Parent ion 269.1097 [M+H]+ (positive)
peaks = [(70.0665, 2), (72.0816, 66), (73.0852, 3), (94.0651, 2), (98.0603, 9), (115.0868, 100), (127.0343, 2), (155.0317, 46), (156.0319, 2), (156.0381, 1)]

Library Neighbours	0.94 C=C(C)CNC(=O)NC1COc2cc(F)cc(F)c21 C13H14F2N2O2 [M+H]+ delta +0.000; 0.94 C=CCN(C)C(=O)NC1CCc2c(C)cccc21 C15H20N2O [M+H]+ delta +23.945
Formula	C13H14F2N2O2
Rdbe	7
Smiles	C=CCN(C)C(=O)NC1COc2cc(F)cc(F)c21
Name	1-(4,6-difluoro-2,3-dihydro-1-benzofuran-3-yl)-3-methyl-3-(prop-2-en-1-yl)urea
Instrument	Bruker timsTOF Pro 2
Collision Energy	20 eV
Ccs	153.6
